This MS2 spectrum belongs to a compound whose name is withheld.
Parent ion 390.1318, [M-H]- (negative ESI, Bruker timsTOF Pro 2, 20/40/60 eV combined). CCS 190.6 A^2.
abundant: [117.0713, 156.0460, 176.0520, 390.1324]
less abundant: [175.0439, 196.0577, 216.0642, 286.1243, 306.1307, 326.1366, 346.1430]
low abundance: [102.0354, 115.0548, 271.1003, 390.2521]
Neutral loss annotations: CO2 (carbon dioxide) to 346.1430
From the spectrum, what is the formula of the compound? C21H20F3NO3
Structure, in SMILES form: c1ccc(C2CN(C(=O)c3ccccc3CCC(F)(F)F)CC2C(=O)O)cc1
